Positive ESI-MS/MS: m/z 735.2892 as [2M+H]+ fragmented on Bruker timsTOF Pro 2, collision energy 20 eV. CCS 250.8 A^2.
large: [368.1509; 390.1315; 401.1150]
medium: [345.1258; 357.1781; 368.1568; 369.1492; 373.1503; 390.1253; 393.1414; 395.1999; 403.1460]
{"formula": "C21H21NO5", "smiles": "O=C(O)c1ccc(CCC(=O)N2CCCC2c2ccc3c(c2)OCO3)cc1"}
